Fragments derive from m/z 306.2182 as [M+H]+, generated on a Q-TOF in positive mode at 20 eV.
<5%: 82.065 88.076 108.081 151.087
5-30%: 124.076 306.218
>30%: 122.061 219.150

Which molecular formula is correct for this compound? C17H27N3O2
Propose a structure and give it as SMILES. Cc1ccc(C(=O)N2CCC(C)(N3CCOCC3)CC2)n1C
Give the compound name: 4-[1-(1,5-dimethyl-1H-pyrrole-2-carbonyl)-4-methylpiperidin-4-yl]morpholine
